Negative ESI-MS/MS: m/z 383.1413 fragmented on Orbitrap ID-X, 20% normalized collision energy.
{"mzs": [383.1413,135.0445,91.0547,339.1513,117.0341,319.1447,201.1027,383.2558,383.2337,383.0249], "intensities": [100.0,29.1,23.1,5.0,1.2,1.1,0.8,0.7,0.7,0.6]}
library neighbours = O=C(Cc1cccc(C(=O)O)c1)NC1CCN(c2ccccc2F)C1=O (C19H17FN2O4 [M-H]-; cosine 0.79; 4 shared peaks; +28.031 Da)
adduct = [M-H]-
neutral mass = 384.1485
formula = C21H21FN2O4
smiles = O=C(Cc1cccc(C(=O)O)c1)NC1CCN(C(=O)c2ccccc2F)CC1
